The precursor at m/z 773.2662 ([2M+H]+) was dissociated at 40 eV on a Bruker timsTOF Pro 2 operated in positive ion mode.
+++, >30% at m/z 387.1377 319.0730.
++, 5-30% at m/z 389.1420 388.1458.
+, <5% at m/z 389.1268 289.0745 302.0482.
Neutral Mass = 386.1300
Formula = C20H22N2O4S
Groups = amide, sulfonamide, benzene ring
Smiles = O=C(Nc1ccc2c(c1)COC2)c1cccc(S(=O)(=O)NC2CCCC2)c1
